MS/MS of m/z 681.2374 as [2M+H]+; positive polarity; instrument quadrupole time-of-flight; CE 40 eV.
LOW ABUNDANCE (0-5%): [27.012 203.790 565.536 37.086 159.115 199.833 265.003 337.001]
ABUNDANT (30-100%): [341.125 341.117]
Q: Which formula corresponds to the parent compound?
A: C15H15F3N4O2
Q: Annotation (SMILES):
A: NC1CCC(C(F)(F)F)N(C(=O)c2coc(-c3cccnc3)n2)C1
